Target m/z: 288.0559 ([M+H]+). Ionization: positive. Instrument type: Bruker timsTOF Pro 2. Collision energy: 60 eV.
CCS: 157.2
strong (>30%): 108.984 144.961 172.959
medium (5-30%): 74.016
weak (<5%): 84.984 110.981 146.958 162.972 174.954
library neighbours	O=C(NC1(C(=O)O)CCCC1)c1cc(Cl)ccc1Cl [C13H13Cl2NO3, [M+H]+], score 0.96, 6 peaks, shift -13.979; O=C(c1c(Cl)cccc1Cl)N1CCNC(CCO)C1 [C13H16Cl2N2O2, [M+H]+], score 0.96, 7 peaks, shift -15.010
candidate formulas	C13H15Cl2NO2 (+2.2 ppm), C14H7F2N3O2 (-7.0 ppm), C9H7F2N5O4 (+7.0 ppm), C9H15F2NO3S2 (+8.6 ppm); 43 CHNOPSFCl formulas within 10 ppm
formula	C13H15Cl2NO2
fragments	144.961 C6H3Cl2+, 108.984 C6H2Cl+, 74.016 C6H2+
smiles	CC(NC(=O)c1c(Cl)cccc1Cl)C1CCOC1
